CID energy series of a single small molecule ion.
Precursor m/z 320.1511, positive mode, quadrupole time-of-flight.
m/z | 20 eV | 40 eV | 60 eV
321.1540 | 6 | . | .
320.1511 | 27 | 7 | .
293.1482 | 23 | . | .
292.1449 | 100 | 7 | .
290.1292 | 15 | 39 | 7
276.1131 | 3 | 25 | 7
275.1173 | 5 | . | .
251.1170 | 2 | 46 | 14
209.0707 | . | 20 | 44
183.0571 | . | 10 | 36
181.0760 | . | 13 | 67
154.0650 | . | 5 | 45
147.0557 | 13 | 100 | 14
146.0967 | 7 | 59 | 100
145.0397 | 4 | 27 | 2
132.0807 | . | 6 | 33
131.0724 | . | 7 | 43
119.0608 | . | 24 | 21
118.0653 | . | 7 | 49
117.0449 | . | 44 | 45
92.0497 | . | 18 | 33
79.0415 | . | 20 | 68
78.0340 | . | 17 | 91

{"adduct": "[M+H]+", "formula": "C18H17N5O", "smiles": "CC1Cc2ccccc2N(C(=O)c2cncc(-n3ccnn3)c2)C1"}
